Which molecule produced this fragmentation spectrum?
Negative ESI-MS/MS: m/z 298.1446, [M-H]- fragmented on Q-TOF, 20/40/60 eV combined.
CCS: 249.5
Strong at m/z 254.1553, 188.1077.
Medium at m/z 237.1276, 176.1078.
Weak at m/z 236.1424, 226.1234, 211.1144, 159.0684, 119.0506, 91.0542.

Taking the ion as [M-H]-, the neutral mass is 298.1446 + 1.0073 = 299.1519 Da.
Note: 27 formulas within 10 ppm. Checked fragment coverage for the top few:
C8H19F2N7O3 +0.4 ppm, 98%
C18H21NO3 -0.9 ppm, 100%
C12H22N5O2P +2.6 ppm, 100%
C11H18FN7O2 +4.3 ppm, 99%
Tie-break: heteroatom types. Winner C18H21NO3 (-0.9 ppm, RDBE 9); runner-up C12H22N5O2P needs more element kinds.
Which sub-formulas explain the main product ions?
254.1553 C17H20NO-, loss of carbon dioxide (CO2)
237.1276 C17H17O-, loss of CH3NO2
188.1077 C12H14NO-, loss of C6H6O2
176.1078 C11H14NO-, loss of C7H6O2
159.0684 C10H9NO-, loss of C8H11O2
What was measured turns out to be CCC(NC(=O)C1CC2C=CC1C2)(C(=O)O)c1ccccc1, i.e. C18H21NO3.
